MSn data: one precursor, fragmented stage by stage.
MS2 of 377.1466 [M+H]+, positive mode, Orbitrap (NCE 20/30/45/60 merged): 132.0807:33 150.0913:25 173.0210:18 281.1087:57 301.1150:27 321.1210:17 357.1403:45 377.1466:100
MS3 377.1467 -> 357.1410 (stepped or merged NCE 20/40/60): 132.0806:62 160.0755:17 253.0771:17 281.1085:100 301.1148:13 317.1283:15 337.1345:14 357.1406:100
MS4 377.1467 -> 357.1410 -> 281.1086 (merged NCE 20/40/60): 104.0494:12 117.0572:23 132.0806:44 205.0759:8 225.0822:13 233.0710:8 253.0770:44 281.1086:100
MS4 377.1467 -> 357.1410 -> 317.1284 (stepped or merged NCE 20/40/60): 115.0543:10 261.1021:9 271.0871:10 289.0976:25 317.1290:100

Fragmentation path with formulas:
C20H20F3N2O2+ -(FH)-> C20H19F2N2O2+ -(C3H5FO)-> C17H14FN2O+
C20H20F3N2O2+ -(FH)-> C20H19F2N2O2+ -(F2H2)-> C20H17N2O2+
Q: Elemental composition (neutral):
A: C20H19F3N2O2
Q: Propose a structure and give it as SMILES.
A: C1CCc2ccc(NC(=O)c3ccccc3C(F)(F)F)cc2N1C(=O)CC
